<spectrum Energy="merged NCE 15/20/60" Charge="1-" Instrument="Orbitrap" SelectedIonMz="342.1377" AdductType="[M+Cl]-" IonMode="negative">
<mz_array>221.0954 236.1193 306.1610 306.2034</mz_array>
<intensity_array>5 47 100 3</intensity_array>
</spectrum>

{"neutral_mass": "307.1685", "candidate_formulas": "C11H22F5N3O (0.0 ppm), C19H21N3O (-0.5 ppm), C11H23ClFN7 (-1.5 ppm), C12H18FN9 (+4.5 ppm); 8 CHNOPSFCl formulas within 5 ppm", "formula": "C19H21N3O", "fragments": "306.1610 C19H20N3O-, 236.1193 C15H14N3-, 221.0954 C14H11N3-", "smiles": "CCCC(=O)Nc1cc(-c2nc3ccc(C)cc3[nH]2)ccc1C", "name": "N-[2-METHYL-5-(6-METHYL-1H-1,3-BENZODIAZOL-2-YL)PHENYL]BUTANAMIDE"}
